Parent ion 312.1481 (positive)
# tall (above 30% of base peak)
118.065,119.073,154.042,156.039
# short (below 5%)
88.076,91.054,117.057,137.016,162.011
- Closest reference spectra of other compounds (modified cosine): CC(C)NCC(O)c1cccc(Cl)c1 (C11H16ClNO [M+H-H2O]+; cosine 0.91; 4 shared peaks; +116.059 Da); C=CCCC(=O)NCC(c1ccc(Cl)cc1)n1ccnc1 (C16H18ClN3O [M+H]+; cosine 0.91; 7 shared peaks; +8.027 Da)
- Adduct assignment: [M+H]+
- Calculate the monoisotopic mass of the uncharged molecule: 311.1401
- Candidate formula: C15H22ClN3O2
- Which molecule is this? 1-[2-(4-chlorophenyl)-2-(morpholin-4-yl)ethyl]-3-ethylurea
- Tentative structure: CCNC(=O)NCC(c1ccc(Cl)cc1)N1CCOCC1
- MS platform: Bruker timsTOF Pro 2
- Collision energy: 40 eV
- Collision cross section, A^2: 173.6
